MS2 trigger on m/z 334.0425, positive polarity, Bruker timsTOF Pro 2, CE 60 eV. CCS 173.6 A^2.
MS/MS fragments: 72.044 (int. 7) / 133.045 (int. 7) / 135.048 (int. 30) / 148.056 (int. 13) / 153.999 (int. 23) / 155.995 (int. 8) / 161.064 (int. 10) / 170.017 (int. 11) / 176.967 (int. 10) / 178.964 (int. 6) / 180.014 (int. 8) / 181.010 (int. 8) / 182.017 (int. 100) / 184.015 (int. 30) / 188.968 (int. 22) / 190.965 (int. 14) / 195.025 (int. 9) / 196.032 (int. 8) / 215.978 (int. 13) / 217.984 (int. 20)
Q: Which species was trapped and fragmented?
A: [M+H]+
Q: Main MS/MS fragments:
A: 215.978 C9H5Cl2FN+, 188.968 C8H4Cl2F+, 182.017 C9H6ClFN+, 170.017 C8H6ClFN+, 153.999 C8H4ClF+
Q: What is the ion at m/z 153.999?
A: C8H4ClF+
Q: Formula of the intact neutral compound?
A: C14H14Cl2FNO3
Q: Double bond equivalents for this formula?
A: 7
Q: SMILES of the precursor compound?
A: O=C1OCCC1N1CCOC(c2cc(F)c(Cl)cc2Cl)C1
